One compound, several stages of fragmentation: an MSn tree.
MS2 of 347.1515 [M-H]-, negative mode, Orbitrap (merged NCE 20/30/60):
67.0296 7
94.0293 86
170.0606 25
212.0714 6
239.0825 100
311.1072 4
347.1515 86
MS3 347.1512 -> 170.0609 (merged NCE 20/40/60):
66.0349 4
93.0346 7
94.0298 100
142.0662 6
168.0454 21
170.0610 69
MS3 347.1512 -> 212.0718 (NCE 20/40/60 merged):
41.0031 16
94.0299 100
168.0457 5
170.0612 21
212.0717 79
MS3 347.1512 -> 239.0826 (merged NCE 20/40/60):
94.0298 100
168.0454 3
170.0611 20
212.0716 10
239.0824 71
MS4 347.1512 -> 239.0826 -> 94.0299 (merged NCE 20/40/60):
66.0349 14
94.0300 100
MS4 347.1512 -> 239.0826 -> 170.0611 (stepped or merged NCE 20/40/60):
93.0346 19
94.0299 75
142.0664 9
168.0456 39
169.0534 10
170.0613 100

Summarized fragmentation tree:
C20H19N4O2- -(C9H11N3O)-> C11H8NO-
C20H19N4O2- -(C7H9N3)-> C13H10NO2-
C20H19N4O2- -(C6H8N2)-> C14H11N2O2- -(C9H7NO)-> C5H4NO-
C20H19N4O2- -(C6H8N2)-> C14H11N2O2- -(C3H3NO)-> C11H8NO-
Formula: C20H20N4O2
Smiles: c1cncc(Oc2ccc(C(=O)NC3CC(Cn4cccn4)C3)cc2)c1
